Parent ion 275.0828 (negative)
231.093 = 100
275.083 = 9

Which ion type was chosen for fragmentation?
[M-H]-
How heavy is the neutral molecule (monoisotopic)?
276.0899
Formulas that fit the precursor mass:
C17H12N2O2 (+0.7 ppm), C6H15ClF2N6O2 (-4.5 ppm), C9H16F4N2OS (-6.8 ppm); 35 CHNOPSFCl formulas within 10 ppm
Deduce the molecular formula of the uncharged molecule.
C17H12N2O2
Assign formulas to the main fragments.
231.093 C16H11N2-
Loss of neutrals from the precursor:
CO2 (carbon dioxide) to 231.093
Which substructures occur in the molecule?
carboxylic acid; benzene ring; pyridine
Structure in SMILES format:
O=C(O)c1ccc2nc(C=Cc3cccnc3)ccc2c1
What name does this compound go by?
2-[2-(pyridin-3-yl)ethenyl]quinoline-6-carboxylic acid
Instrument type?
Bruker timsTOF Pro 2
Energy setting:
20 eV
CCS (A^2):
176.6
